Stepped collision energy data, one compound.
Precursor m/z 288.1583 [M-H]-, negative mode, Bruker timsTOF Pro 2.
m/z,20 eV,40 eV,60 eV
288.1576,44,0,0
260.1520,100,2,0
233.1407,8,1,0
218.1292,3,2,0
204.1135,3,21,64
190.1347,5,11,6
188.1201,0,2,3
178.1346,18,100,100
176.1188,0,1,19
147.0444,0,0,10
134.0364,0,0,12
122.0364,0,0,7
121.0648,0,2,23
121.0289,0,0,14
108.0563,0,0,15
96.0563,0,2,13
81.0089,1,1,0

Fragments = 204.1135 C11H14N3O-, 190.1347 C11H16N3-, 178.1346 C10H16N3-, 176.1188 C10H14N3-, 134.0364 C6H4N3O-, 108.0563 C5H6N3-, 96.0563 C4H6N3-
Formula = C13H19N7O
Smiles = C1CCCC(c2cc(NC(=O)Cn3cnnn3)n[nH]2)CC1
